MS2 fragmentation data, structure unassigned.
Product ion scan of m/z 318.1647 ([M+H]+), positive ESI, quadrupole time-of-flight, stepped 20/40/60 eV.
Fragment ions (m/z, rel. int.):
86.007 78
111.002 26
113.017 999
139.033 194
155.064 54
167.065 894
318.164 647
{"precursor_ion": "C17H24N3OS+", "fragments": "167.065 C8H11N2S+, 139.033 C6H7N2S+, 113.017 C4H5N2S+", "formula": "C17H23N3OS", "smiles": "OCCCc1cccc(NC2CCN(c3nccs3)CC2)c1"}
